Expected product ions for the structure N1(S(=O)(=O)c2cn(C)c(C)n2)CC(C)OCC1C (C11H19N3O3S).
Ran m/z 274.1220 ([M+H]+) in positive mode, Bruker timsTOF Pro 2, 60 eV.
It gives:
- Intense: 70.0656 [C4H8N+]	74.0064 [C2H4NS+]	84.0818 [C5H10N+]	95.0608 [C5H7N2+]	100.0760 [C5H10NO+]	101.0174 [C3H5N2S+]
- Moderate: 68.0498 [C4H6N+]	72.0814 [C4H10N+]	80.0373 [C4H4N2+]	80.0499 [C5H6N+]	94.0654 [C6H8N+]	97.0763 [C5H9N2+]	98.0967 [C6H12N+]	109.0767	115.0329 [C4H7N2S+]	135.0923
- Faint: 86.0072 [C3H4NS+]	110.0844	114.0911 [C6H12NO+]	137.1058
CCS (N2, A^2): 159.6
